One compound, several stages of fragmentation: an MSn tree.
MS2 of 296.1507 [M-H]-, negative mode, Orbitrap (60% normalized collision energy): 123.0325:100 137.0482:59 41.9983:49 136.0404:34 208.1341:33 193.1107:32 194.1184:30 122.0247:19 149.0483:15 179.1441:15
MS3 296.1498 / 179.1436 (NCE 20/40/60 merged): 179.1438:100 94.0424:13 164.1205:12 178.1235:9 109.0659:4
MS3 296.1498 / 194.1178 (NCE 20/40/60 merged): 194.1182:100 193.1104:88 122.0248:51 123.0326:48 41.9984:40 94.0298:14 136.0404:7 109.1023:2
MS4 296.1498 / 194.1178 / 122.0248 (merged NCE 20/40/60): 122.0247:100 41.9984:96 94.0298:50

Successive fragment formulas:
C15H22NO5-, minus C4H6O3 gives C11H16NO2-, minus C5H12 gives C6H4NO2-
{"formula": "C15H23NO5", "class": "Organic acids and derivatives > Carboxylic acids and derivatives > Amino acids, peptides, and analogues", "smiles": "CCCCCCC1=C(C)C(=O)N(C(C(=O)O)C(C)O)C1=O"}
